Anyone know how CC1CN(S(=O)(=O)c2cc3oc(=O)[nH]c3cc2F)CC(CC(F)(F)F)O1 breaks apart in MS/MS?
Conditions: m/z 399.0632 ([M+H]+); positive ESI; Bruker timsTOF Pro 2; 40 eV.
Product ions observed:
{"msms": {"215.977": 0.359,"184.095": 0.425,"182.079": 0.151,"168.010": 0.992,"166.085": 0.391,"152.015": 1.000,"124.020": 0.234,"70.065": 0.234}}
CCS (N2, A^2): 180.8
